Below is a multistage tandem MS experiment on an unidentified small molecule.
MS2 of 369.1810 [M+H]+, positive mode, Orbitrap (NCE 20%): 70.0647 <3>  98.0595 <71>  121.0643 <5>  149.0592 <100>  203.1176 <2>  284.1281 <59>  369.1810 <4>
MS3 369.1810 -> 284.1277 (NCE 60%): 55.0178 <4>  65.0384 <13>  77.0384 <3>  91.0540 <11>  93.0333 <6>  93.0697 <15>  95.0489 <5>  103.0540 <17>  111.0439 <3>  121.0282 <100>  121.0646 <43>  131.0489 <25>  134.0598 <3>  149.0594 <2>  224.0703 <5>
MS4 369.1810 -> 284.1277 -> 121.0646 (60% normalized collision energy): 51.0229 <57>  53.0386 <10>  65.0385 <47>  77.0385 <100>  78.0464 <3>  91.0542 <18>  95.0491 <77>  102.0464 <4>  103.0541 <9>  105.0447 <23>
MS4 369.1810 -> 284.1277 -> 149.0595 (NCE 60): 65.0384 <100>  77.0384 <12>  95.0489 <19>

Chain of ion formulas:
C21H25N2O4+ -(C4H7NO)-> C17H18NO3+ -(C9H9NO2)-> C8H9O+
C21H25N2O4+ -(C4H7NO)-> C17H18NO3+ -(C8H9NO)-> C9H9O2+
{"formula": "C21H24N2O4", "smiles": "CCOc1ccccc1C(=O)N(CN1CCCC1=O)c1ccccc1OC"}
